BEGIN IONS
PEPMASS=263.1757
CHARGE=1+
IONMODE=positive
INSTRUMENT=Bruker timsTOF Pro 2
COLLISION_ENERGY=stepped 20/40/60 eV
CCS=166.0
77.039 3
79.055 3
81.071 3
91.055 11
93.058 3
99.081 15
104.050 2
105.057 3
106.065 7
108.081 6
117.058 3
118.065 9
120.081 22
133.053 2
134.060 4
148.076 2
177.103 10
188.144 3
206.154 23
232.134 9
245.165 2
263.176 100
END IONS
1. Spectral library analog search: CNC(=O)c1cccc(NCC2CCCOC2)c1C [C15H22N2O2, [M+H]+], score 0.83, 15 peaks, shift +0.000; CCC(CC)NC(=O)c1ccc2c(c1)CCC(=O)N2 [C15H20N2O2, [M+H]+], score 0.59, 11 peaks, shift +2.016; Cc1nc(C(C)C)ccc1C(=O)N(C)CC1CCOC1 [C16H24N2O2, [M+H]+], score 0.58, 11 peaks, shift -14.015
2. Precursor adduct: [M+H]+
3. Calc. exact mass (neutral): 262.1681
4. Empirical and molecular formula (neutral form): C15H22N2O2
5. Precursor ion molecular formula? C15H23N2O2+
6. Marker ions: 77.039 = phenyl
7. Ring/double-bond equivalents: 6
8. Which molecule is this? N,2-dimethyl-3-{[2-(oxolan-3-yl)ethyl]amino}benzamide
9. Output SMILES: CNC(=O)c1cccc(NCCC2CCOC2)c1C
